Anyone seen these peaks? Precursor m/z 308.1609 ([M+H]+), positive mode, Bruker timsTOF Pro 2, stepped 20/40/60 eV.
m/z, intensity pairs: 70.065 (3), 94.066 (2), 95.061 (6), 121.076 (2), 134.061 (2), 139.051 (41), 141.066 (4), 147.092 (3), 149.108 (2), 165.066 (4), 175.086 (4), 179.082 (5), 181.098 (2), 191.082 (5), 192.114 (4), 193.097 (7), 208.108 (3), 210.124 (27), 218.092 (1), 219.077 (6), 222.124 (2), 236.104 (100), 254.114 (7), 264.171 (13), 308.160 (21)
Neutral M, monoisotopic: 307.1532. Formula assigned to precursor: C15H22N3O4+. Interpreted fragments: 264.171 C14H22N3O2+, 254.114 C11H16N3O4+, 236.104 C11H14N3O3+, 219.077 C11H11N2O3+, 210.124 C10H16N3O2+, 193.097 C10H13N2O2+, 139.051 C6H7N2O2+, 95.061 C5H7N2+. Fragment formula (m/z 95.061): C5H7N2+. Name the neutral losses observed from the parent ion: CO2 (carbon dioxide) to 264.171. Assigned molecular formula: C15H21N3O4. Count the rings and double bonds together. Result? 7. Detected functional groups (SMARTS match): carboxylic acid; carbamate; piperidine; pyrazole. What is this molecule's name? 3-{1-[(cyclopropylmethoxy)carbonyl]piperidin-3-yl}-1-methyl-1H-pyrazole-5-carboxylic acid. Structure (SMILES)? Cn1nc(C2CCCN(C(=O)OCC3CC3)C2)cc1C(=O)O.
